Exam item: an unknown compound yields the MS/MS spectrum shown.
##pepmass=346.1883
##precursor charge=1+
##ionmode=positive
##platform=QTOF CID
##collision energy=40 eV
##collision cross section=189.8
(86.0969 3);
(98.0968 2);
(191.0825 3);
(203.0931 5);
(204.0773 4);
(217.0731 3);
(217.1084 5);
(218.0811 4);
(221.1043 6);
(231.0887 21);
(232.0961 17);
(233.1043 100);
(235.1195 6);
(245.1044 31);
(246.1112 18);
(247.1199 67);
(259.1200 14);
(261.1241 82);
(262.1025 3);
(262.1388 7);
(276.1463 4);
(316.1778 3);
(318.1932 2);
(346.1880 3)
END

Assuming [M+H]+, subtracting the adduct gives 346.1883 - 1.0073 = 345.1810 Da for the neutral.
Candidate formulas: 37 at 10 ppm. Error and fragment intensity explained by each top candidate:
C17H23N5O3 +2.7 ppm, 97%
C15H25F2N5S +3.3 ppm, 95%
C17H31NO2S2 +4.1 ppm, 96%
C15H22F3N5O +9.8 ppm, 97%
Result: C17H23N5O3 (+2.7 ppm, RDBE 9). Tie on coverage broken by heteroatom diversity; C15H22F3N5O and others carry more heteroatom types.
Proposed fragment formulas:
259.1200 C13H15N4O2+, loss of C4H9NO
247.1199 C12H15N4O2+, loss of C5H9NO
245.1044 C12H13N4O2+, loss of C5H11NO
235.1195 C11H15N4O2+, loss of C6H9NO
233.1043 C11H13N4O2+, loss of C6H11NO
231.0887 C11H11N4O2+, loss of C6H13NO
221.1043 C10H13N4O2+, loss of C7H11NO
217.1084 C11H13N4O+, loss of C6H11NO2
203.0931 C10H11N4O+, loss of C7H13NO2
Substructure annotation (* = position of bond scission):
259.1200 *CCN(C*)c1nc(N)c2cc(OC)c(OC)cc2n1
221.1043 *N(*)c1nc(N)c2cc(OC)c(OC)cc2n1
What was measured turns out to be COc1cc2c(N)nc(N3CCN(C(C)C)C(=O)C3)nc2cc1OC, i.e. C17H23N5O3.
